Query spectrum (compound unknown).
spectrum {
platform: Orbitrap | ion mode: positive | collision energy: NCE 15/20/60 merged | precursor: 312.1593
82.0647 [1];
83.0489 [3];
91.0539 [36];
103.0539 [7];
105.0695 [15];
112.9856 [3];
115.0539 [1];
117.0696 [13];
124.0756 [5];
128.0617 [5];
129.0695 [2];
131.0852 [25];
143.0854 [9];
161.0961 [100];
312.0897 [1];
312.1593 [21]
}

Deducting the [M+H-H2O]+ adduct from the precursor gives 312.1593 + 17.0033 = 329.1626 Da.
Within 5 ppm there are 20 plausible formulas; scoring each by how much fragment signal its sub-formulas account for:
C19H23NO4 -0.4 ppm, 99%
C14H24ClN5O2 +2.2 ppm, 99%
C12H23N7O2S -2.4 ppm, 99%
C13H24N5O3P +2.8 ppm, 99%
Parsimony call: C19H23NO4 (-0.4 ppm, RDBE 9) beats C14H24ClN5O2, which covers the fragments equally but needs more heteroatom kinds.
Consistent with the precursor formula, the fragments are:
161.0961 C11H13O+, loss of C8H9NO2
131.0852 C10H11+, loss of C9H11NO3
117.0696 C9H9+, loss of C10H13NO3
105.0695 C8H9+, loss of C11H13NO3
91.0539 C7H7+, loss of C12H15NO3
In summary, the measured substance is Cc1ccc(C(O)CNC(=O)C2(c3ccccc3)CCOCC2)o1, of composition C19H23NO4.
Because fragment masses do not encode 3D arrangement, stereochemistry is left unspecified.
